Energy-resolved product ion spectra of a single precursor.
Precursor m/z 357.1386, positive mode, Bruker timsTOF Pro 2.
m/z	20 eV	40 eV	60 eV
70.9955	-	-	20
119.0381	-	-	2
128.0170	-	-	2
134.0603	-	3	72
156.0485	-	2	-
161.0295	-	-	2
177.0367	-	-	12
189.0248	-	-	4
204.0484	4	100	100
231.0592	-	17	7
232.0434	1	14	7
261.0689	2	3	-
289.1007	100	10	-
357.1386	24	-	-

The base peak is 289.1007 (C15H17N2O2S+) when the collision energy is low and 204.0484 (C11H10NOS+) when it is high.
{"adduct": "[M+H]+", "formula": "C18H20N4O2S", "smiles": "COc1ccc(-c2nc(CC(=O)NCCCn3ccnc3)cs2)cc1"}
